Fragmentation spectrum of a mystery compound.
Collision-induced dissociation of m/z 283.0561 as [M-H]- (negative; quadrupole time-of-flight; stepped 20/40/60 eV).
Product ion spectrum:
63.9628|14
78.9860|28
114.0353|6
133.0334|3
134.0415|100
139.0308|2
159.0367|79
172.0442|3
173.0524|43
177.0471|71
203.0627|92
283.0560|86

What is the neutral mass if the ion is [M-H]-? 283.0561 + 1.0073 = 284.0634 Da.
Note: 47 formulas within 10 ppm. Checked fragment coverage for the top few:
C13H17O3PS -0.8 ppm, 99%
C12H13FN2O3S +1.0 ppm, 100%
C15H12N2O2S +5.0 ppm, 100%
C8H12F3N4O2P -5.7 ppm, 96%
C7H16N4O4S2 +7.3 ppm, 100%
Fragment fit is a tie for C12H13FN2O3S and C15H12N2O2S. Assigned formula C12H13FN2O3S (+1.0 ppm, RDBE 7).
Top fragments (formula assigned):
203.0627 C11H8FN2O-, loss of CH4O2S
177.0471 C9H6FN2O-, loss of C3H6O2S
173.0524 C10H6FN2-, loss of C2H6O3S
159.0367 C9H4FN2-, loss of C3H8O3S
134.0415 C8H5FN-, loss of C4H7NO3S
Portions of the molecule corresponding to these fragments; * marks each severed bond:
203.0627 *CCNC(=O)c1c[nH]c2ccc(F)cc12
177.0471 *NC(=O)c1c[nH]c2ccc(F)cc12
134.0415 *c1c[nH]c2ccc(F)cc12
What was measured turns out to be CS(=O)(=O)CCNC(=O)c1c[nH]c2ccc(F)cc12, i.e. C12H13FN2O3S.
